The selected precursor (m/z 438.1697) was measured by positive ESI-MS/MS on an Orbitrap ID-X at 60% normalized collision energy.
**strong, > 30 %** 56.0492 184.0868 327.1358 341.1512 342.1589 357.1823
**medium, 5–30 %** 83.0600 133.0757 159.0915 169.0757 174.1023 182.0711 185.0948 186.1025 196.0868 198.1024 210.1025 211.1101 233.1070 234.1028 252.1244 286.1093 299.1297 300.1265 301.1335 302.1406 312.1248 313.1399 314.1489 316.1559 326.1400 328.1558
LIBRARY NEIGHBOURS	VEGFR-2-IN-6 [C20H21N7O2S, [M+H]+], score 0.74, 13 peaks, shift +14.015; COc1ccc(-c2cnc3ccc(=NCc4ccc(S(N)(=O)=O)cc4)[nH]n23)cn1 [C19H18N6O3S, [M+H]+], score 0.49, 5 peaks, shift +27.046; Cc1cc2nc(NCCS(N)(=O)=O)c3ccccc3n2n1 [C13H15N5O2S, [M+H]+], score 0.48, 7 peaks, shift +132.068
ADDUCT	[M+H]+
CANDIDATE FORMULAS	C14H26F3N3O9 (+0.7 ppm), C21H23N7O2S (-2.2 ppm), C22H29Cl2N3O2 (-2.9 ppm); 95 CHNOPSFCl formulas within 5 ppm
FORMULA	C21H23N7O2S
SMILES	Cc1ccc(Nc2nccc(N(C)c3ccc4c(C)n(C)nc4c3)n2)cc1S(N)(=O)=O
NAME	Pazopanib
